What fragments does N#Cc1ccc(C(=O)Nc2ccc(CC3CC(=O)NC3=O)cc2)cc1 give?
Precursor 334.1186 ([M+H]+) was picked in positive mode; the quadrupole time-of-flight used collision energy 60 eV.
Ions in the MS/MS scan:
abundant, 30-100%: 102.0342 [C7H4N+] 130.0293 [C8H4NO+] | less abundant, 5-30%: 107.0496 [C7H7O+] | low abundance, 0-5%: 75.0228 [C6H3+] 77.0388 [C6H5+]
CCS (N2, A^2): 181.1
